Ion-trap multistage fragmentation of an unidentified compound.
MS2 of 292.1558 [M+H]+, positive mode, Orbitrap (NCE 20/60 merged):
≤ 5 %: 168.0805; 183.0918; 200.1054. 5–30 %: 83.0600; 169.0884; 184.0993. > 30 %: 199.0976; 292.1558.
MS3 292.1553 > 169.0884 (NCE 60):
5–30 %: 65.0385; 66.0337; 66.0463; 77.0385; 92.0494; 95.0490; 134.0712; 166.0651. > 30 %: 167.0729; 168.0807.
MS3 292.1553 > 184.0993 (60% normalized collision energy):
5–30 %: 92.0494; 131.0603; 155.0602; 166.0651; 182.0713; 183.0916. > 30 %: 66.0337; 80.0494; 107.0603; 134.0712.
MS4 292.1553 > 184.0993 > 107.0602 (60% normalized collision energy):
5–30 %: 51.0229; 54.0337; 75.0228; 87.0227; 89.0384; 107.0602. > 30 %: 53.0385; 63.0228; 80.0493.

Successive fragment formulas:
C17H18N5+ -(C5H7N4)-> C12H11N+
C17H18N5+ -(C5H6N3)-> C12H12N2+ -(C6H5)-> C6H7N2+
- Suggest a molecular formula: C17H17N5
- Top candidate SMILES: Cc1cc(N)nc(Nc2ccc(Nc3ccccc3)cc2)n1
